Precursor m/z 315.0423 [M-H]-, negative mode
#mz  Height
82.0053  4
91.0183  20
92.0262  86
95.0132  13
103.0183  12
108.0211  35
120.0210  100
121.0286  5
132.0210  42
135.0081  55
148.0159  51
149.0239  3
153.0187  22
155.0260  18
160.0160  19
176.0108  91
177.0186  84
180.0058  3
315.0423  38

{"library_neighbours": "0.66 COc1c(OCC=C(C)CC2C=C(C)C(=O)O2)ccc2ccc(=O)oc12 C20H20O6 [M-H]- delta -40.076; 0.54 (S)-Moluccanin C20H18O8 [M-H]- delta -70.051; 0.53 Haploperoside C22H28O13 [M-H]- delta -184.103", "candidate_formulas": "C16H13O5P (-1.5 ppm), C17H13ClO4 (-2.1 ppm), C16H13FN2S2 (-2.7 ppm), C9H15Cl2FN4O3 (-3.0 ppm), C18H8F4O (-4.9 ppm); 42 CHNOPSFCl formulas within 5 ppm", "formula": "C17H13ClO4", "precursor_ion": "C17H12ClO4-", "fragments": "177.0186 C9H5O4-, 176.0108 C9H4O4-, 160.0160 C9H4O3-, 155.0260 C8H8ClO-, 149.0239 C8H5O3-, 148.0159 C8H4O3-, 132.0210 C8H4O2-, 103.0183 C7H3O-", "rdbe": "11", "smiles": "c1cc2c(=O)c(Oc3cc(C)c(Cl)c(C)c3)coc2cc1O", "instrument": "Orbitrap ID-X", "collision_energy": "NCE 60%"}
